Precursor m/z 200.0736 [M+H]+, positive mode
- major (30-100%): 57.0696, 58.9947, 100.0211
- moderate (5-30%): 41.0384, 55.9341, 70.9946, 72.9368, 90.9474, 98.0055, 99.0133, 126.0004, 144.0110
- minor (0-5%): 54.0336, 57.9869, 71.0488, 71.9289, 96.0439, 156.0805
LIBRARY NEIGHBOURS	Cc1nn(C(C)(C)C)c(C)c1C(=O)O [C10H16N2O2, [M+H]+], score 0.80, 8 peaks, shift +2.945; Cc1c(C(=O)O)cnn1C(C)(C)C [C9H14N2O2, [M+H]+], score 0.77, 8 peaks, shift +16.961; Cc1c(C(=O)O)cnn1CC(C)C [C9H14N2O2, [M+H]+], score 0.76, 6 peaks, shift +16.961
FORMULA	C9H13NO2S
FRAGMENTS	100.0211 C4H6NS+; 98.0055 C4H4NS+; 57.0696 C4H9+
RDBE	4
GROUPS	carboxylic acid; thiazole
SMILES	CC(C)(C)Cc1ncc(C(=O)O)s1
INSTRUMENT	Orbitrap ID-X
COLLISION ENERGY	NCE 60
